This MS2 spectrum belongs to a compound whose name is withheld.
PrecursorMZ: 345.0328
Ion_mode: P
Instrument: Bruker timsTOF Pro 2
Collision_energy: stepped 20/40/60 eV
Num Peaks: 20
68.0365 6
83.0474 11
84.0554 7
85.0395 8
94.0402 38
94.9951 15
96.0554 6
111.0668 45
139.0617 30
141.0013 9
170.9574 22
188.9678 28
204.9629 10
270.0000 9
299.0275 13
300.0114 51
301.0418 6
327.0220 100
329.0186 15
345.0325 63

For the [M+H]+ case the neutral comes to 345.0328 - 1.0073 = 344.0255 Da.
Tolerance 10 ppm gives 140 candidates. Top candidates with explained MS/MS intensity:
C10H10FN6O3PS -0.4 ppm, 95%
C9H12ClF2N4O4P +0.7 ppm, 93%
C11H12N4O5S2 +1.8 ppm, 96%
Highest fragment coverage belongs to C11H12N4O5S2, which deviates by +1.8 ppm and has RDBE 8.
Here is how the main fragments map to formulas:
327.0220 C11H11N4O4S2+, loss of water (H2O)
300.0114 C10H10N3O4S2+, loss of formamide (or NH3 + CO) (CH3NO)
188.9678 C6H5O3S2+, loss of C5H8N4O2
170.9574 C6H3O2S2+, loss of C5H10N4O3
139.0617 C5H7N4O+, loss of C6H6O4S2
111.0668 C4H7N4+, loss of C7H6O5S2
94.0402 C4H4N3+, loss of C7H9NO5S2
What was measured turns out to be Cc1cc(S(=O)(=O)Nc2cnn(CC(N)=O)c2)sc1C(=O)O, i.e. C11H12N4O5S2.
